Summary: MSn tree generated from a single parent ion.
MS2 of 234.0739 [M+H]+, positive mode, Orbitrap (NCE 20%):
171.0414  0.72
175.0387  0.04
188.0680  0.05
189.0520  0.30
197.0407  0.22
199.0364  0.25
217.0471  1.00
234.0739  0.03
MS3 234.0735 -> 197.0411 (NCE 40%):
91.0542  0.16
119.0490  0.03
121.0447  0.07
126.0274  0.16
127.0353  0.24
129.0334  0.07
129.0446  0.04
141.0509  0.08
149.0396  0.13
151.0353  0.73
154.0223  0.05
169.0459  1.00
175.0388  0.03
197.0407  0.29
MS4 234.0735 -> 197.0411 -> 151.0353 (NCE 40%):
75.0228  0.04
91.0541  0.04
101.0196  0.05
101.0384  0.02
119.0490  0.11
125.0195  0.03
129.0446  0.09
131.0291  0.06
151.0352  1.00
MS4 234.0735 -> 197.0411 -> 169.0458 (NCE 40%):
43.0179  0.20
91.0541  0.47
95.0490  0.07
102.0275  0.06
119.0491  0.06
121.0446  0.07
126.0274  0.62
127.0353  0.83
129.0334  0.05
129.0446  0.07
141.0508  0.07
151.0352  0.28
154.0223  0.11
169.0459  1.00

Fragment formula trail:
C10H11F3NO2+ -(FH4N)-> C10H7F2O2+ -(CH2O2)-> C9H5F2+
C10H11F3NO2+ -(FH4N)-> C10H7F2O2+ -(CO)-> C9H7F2O+
Question: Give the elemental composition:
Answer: C10H10F3NO2
Question: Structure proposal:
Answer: O=C(O)C(C)(N)c1cccc(C(F)(F)F)c1
Question: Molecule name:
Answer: 2-amino-2-[3-(trifluoromethyl)phenyl]propanoic acid
